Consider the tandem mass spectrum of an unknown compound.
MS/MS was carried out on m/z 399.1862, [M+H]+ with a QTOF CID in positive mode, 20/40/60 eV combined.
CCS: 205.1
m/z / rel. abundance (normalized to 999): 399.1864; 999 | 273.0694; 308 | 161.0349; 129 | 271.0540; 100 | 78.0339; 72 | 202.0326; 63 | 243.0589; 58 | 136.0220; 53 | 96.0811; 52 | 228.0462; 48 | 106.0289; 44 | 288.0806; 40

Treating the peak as [M+H]+ leaves a neutral of 399.1862 - 1.0073 = 398.1789 Da.
Only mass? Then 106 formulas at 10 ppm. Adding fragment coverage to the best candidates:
C12H28FN8O2PS +2.9 ppm, 75%
C21H26N4O2S +3.2 ppm, 95%
C13H22N10O5 +3.7 ppm, 95%
Fragment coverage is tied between C21H26N4O2S and C13H22N10O5; the assignment is C21H26N4O2S (+3.2 ppm, RDBE 11).
What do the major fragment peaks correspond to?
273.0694 C14H13N2O2S+, loss of C7H14N2
271.0540 C14H11N2O2S+, loss of C7H16N2
243.0589 C13H11N2OS+, loss of C8H16N2O
161.0349 C8H5N2O2+, loss of C13H22N2S
78.0339 C5H4N+, loss of C16H23N3O2S
Bond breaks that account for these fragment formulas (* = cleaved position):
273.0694 *C(=O)c1cc(-c2cc(C)sc2C)nc2onc(C)c12
271.0540 *C(=O)c1cc(-c2cc(C)sc2C)nc2onc(C)c12
243.0589 *c1cc(-c2cc(C)sc2C)nc2onc(C)c12
161.0349 *C(=O)c1cc(*)nc2onc(C)c12
ID: CNCC1CCCN(C(=O)c2cc(-c3cc(C)sc3C)nc3onc(C)c23)C1  FORMULA: C21H26N4O2S
